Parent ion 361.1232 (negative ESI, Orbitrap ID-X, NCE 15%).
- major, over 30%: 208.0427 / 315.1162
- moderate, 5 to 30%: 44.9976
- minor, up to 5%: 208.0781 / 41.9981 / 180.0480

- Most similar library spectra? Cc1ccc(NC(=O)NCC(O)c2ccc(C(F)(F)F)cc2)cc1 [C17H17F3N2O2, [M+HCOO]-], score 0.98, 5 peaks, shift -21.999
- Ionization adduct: [M+HCOO]-
- Monoisotopic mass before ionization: 316.1245
- Formulas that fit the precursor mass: C17H20N2O2S (+1.4 ppm), C12H23F3N2S2 (-1.5 ppm), C16H22ClFO3 (+2.7 ppm), C16H25ClO2S (-4.4 ppm); 25 CHNOPSFCl formulas within 5 ppm
- Which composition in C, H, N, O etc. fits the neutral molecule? C17H20N2O2S
- Top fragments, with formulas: 315.1162 C17H19N2O2S-
- Name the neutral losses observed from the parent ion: CH2O2 (formic acid from the adduct) to 315.1162
- What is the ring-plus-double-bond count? 9
- 2D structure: CSc1ccc(C(O)CNC(=O)Nc2ccccc2C)cc1
